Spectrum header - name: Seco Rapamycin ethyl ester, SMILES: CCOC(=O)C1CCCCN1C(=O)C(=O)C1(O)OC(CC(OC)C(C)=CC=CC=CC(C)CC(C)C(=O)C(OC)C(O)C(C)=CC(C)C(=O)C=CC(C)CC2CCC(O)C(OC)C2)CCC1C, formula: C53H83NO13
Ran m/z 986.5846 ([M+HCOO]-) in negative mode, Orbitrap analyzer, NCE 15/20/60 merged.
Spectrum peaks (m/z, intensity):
m/z 97.0653:6 C6H9O- | 166.0503:15 | 167.0580:5 | 168.0658:5 | 240.0867:6 C11H14NO5- | 261.1846:8 | 321.2054:100 C19H29O4- | 496.3055:13 | 528.3315:11 C31H46NO6- | 544.3281:4 | 572.3215:15 C32H46NO8- | 618.3628:20 C34H52NO9-.
